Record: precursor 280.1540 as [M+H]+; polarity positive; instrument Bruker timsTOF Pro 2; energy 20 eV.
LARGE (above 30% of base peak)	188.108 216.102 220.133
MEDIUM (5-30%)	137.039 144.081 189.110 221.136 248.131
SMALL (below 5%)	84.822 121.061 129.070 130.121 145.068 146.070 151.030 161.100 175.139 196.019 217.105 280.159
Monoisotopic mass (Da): 279.1471
Ion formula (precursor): C15H22NO4+
Interpret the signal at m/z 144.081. C10H10N+
From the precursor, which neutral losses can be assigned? CH4O (methanol) to 248.131
Based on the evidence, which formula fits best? C15H21NO4
From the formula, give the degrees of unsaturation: 6
Which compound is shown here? 2,2-dimethoxy-1-(2-methyl-2-phenylmorpholin-4-yl)ethan-1-one
Suggested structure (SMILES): COC(OC)C(=O)N1CCOC(C)(c2ccccc2)C1
